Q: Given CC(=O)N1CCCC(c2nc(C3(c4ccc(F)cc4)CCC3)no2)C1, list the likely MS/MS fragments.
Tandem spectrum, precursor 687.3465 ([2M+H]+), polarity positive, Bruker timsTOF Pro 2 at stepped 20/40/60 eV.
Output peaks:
(344.1769 100) "C19H23FN3O2+", (192.0822 4), (174.0708 14), (154.0858 12), (149.0762 51) "C10H10F+", (126.0910 7) "C7H12NO+", (112.0766 3) "C6H10NO+", (84.0798 6) "C5H10N+"
